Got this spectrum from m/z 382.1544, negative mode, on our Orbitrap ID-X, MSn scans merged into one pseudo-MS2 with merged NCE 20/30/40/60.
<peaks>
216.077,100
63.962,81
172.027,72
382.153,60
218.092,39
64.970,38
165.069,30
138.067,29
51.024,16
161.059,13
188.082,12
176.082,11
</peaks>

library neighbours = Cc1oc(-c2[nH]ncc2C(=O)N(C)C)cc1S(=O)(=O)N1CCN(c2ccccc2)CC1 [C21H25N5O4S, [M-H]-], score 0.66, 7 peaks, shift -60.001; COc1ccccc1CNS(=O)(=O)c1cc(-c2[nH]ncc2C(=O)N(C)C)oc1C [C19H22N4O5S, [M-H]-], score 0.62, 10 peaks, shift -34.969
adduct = [M-H]-
candidate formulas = C9H19F6N9O (0.0 ppm), C11H25F4N5O3S (+0.7 ppm), C16H25N5O4S (-2.7 ppm), C21H25ClF3N (-2.8 ppm), C14H19F2N9O2 (-3.4 ppm); 39 CHNOPSFCl formulas within 5 ppm
formula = C16H25N5O4S
fragments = 165.069 C5H13N2O2S-; 138.067 C6H8N3O-; 64.970 HO2S-; 63.962 O2S-; 51.024 C4H3-
smiles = Cc1oc(-c2[nH]ncc2C(=O)N(C)C)cc1S(=O)(=O)NCCCN(C)C
name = 5-(4-{[3-(DIMETHYLAMINO)PROPYL]SULFAMOYL}-5-METHYLFURAN-2-YL)-N,N-DIMETHYL-1H-PYRAZOLE-4-CARBOXAMIDE
